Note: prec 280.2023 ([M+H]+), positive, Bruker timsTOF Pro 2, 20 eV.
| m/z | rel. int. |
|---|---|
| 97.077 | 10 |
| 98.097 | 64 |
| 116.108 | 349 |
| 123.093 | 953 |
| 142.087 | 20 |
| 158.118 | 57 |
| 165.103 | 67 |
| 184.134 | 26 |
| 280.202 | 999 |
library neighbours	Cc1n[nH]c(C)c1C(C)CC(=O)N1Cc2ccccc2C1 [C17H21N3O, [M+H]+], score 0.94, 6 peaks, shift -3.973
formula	C15H25N3O2
groups	amide, alcohol, pyrrolidine, pyrazole
smiles	CCC1CN(C(=O)CC(C)c2c(C)n[nH]c2C)CC1O
name	3-(3,5-dimethyl-1H-pyrazol-4-yl)-1-(3-ethyl-4-hydroxypyrrolidin-1-yl)butan-1-one
